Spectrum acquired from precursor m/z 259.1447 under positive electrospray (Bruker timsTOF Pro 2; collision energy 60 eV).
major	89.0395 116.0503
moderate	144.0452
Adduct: [M+H]+
Candidate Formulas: C15H18N2O2 (+2.3 ppm), C13H23O3P (-4.1 ppm), C12H22ClF3 (+4.7 ppm), C9H20F2N2O4 (-6.5 ppm), C8H15FN8O (+8.3 ppm); 13 CHNOPSFCl formulas within 10 ppm
Formula: C15H18N2O2
Fragments: 144.0452 C9H6NO+; 116.0503 C8H6N+
Groups: amide; benzene ring; indole; morpholine
Smiles: CC1(C)COCCN1C(=O)c1cccc2[nH]ccc12
